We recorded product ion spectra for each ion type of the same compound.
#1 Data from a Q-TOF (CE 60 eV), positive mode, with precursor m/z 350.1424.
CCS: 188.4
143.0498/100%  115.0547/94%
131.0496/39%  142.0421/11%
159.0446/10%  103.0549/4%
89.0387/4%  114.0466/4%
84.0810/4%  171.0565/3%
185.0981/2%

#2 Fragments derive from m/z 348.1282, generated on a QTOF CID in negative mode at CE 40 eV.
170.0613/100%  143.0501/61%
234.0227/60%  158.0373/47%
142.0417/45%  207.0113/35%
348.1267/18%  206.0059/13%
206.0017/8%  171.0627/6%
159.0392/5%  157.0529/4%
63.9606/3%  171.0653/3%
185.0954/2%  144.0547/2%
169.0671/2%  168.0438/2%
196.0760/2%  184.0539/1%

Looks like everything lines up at 349.1351 from 350.1424 as [M+H]+, 349.1355 from 348.1282 as [M-H]- neutral.
Q: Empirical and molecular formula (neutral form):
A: C18H23NO4S
Q: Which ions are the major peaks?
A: from the [M-H]- precursor, 234.0227 C11H8NO3S-; 207.0113 C10H7O3S-; 143.0501 C10H7O-; 142.0417 C10H6O-; 63.9606 O2S-
Q: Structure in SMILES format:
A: CCCOc1ccc2cc(S(=O)(=O)NCC3CCCO3)ccc2c1
